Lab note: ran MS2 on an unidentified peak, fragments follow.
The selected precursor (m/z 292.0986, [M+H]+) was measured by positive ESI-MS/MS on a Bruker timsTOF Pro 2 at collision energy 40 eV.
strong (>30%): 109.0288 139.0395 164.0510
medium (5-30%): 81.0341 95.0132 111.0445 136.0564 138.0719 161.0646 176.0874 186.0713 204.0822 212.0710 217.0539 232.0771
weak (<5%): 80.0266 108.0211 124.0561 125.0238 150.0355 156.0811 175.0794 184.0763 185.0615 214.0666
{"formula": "C15H14FNO4", "smiles": "COC(=O)Cc1occc1C(=O)Nc1ccc(C)c(F)c1", "name": "methyl 2-{3-[(3-fluoro-4-methylphenyl)carbamoyl]furan-2-yl}acetate"}
